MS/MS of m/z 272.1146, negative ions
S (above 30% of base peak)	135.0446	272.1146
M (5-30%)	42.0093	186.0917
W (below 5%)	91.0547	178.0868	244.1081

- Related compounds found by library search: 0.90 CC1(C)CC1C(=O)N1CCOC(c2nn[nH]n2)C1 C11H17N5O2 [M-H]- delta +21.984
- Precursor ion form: [M-H]-
- Write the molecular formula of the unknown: C13H15N5O2
- Top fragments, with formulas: 186.0917 C12H12NO-
- Detected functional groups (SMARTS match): amide; benzene ring; morpholine
- Annotation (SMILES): [nH]1nnc(C2CN(C(=O)c3ccc(C)cc3)CCO2)n1
- MS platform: Orbitrap ID-X
- Which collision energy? NCE 20
